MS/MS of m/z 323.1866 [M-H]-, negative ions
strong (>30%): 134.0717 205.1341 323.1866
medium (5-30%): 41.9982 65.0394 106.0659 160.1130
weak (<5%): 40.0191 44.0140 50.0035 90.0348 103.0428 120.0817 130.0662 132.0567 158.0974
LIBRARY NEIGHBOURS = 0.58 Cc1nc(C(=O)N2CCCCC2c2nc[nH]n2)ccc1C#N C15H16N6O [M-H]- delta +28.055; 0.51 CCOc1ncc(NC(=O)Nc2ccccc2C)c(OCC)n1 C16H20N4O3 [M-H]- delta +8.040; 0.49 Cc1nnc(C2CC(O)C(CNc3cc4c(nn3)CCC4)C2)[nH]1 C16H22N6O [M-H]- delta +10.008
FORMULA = C19H24N4O
SMILES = CCC(Nc1ccc(C)cc1C)C(=O)NN=Cc1cccc(C)n1
INSTRUMENT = Orbitrap ID-X, MSn scans merged into one pseudo-MS2
COLLISION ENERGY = stepped or merged NCE 20/30/40/60
